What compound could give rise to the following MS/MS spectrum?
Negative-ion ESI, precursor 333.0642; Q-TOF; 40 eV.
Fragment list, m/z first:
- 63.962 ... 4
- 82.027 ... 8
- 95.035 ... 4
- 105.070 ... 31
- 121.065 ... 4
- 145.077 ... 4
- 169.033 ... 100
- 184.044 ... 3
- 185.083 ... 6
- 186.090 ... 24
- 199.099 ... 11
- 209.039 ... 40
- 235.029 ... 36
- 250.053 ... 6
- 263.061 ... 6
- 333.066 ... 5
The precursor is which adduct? [M-H]-. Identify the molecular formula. C12H13F3N4O2S. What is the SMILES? Cc1ccc(C)c(S(=O)(=O)Nc2ncn(CC(F)(F)F)n2)c1. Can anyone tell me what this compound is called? 2,5-dimethyl-N-[1-(2,2,2-trifluoroethyl)-1H-1,2,4-triazol-3-yl]benzene-1-sulfonamide.
